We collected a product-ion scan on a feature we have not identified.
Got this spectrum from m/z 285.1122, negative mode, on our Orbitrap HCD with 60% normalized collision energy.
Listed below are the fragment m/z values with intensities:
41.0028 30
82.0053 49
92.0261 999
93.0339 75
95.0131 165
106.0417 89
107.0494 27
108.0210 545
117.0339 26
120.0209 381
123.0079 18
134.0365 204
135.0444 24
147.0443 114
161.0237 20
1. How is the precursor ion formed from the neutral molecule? [M-H]-
2. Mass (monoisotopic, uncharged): 286.1205
3. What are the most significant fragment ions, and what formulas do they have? 147.0443 C9H7O2-, 134.0365 C8H6O2-, 120.0209 C7H4O2-, 106.0417 C7H6O-, 92.0261 C6H4O-
4. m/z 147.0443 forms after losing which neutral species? C8H10O2
5. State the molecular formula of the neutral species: C17H18O4
6. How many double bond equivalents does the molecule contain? 9
7. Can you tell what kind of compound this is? Phenylpropanoids and polyketides / Linear 1,3-diarylpropanoids
8. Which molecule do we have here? Cochinchinenin A
9. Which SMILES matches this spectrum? COc1cccc(OC)c1CCC(=O)c1ccc(O)cc1
